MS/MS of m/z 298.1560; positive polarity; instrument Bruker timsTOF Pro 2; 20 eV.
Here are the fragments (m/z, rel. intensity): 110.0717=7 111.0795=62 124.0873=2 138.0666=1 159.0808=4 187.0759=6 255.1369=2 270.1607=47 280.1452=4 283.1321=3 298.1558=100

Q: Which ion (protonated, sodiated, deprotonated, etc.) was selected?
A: [M+H]+
Q: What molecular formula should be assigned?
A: C17H19N3O2
Q: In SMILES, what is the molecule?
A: n1(C)ccc(N(C)Cc2cc(=O)oc3cc(CC)ccc23)n1
